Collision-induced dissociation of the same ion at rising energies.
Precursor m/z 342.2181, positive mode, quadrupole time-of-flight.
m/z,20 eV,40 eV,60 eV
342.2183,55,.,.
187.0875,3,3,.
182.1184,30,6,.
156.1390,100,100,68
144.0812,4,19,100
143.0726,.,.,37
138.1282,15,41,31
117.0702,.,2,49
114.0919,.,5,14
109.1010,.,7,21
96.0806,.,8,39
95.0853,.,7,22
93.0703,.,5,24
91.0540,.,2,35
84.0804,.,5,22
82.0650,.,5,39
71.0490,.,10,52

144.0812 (C10H10N+) becomes the base peak at high energy, while 156.1390 (C9H18NO+) holds that role at low energy.
Ion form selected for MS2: [M+H]+. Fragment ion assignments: 182.1184 C10H16NO2+, 156.1390 C9H18NO+, 144.0812 C10H10N+, 143.0726 C10H9N+, 138.1282 C9H16N+, 114.0919 C6H12NO+, 109.1010 C8H13+, 96.0806 C6H10N+. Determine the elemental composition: C20H27N3O2. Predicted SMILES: O=C(NCCc1cccc2[nH]ccc12)N1CCC(C2CCCO2)CC1. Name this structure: N-[2-(1H-indol-4-yl)ethyl]-4-(oxolan-2-yl)piperidine-1-carboxamide.
